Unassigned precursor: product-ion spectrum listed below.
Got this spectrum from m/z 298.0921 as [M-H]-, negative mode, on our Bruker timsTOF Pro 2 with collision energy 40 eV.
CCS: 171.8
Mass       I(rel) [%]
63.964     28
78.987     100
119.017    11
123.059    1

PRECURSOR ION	C14H17FNO3S-
FORMULA	C14H18FNO3S
GROUPS	amide; benzene ring; aryl fluoride
SMILES	Cc1cc(C(=O)NCC2(S(C)(=O)=O)CC2)cc(C)c1F
